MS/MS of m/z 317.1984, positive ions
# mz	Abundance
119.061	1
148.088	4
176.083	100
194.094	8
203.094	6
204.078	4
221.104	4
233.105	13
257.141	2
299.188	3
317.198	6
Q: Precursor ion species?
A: [M+H]+
Q: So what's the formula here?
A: C17H24N4O2
Q: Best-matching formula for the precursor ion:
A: C17H25N4O2+
Q: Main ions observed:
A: 233.105 C11H13N4O2+, 221.104 C10H13N4O2+, 204.078 C10H10N3O2+, 203.094 C10H11N4O+, 176.083 C9H10N3O+, 148.088 C8H10N3+
Q: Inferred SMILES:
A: N1(c2ccnc(C(=O)N3CCC(C)C3CC)c2)CCNC(=O)C1
Q: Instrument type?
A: Bruker timsTOF Pro 2
Q: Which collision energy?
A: 40 eV
Q: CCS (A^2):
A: 181.6
